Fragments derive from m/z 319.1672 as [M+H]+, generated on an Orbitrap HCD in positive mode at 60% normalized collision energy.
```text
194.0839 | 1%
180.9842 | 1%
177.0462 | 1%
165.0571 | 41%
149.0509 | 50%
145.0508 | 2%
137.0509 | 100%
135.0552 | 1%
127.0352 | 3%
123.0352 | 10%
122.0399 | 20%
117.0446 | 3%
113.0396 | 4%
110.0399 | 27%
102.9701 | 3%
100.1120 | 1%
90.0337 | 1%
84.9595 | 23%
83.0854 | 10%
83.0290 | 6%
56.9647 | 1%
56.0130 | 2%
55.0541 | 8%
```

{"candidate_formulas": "C15H27FN2S2 (-0.1 ppm), C15H27O5P (+1.0 ppm), C15H19FN6O (-1.6 ppm), C14H23FN2O5 (+2.6 ppm), C10H22N8O2S (+4.0 ppm); 16 CHNOPSFCl formulas within 5 ppm", "formula": "C15H19FN6O", "rdbe": "9", "smiles": "C1CCCC(NC(=O)NCc2nnnn2-c2ccc(F)cc2)C1"}
